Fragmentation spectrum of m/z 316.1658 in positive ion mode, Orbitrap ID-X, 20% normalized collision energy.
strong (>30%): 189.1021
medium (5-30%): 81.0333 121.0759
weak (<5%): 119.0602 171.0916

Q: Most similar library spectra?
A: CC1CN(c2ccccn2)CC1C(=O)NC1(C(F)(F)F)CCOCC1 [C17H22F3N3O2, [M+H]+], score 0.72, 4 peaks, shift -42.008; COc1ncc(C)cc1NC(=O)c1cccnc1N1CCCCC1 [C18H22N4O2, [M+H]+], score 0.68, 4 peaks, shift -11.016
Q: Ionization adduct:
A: [M+H]+
Q: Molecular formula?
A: C17H21N3O3
Q: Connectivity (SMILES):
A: O=C(NC1CCOCC1)N(Cc1ccccn1)Cc1ccco1
